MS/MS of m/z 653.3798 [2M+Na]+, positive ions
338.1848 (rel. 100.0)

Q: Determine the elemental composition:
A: C18H25N3O2
Q: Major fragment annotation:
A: 338.1848 C18H25N3NaO2+
Q: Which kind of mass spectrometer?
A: Bruker timsTOF Pro 2
Q: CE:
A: 40 eV
Q: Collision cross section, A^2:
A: 253.2
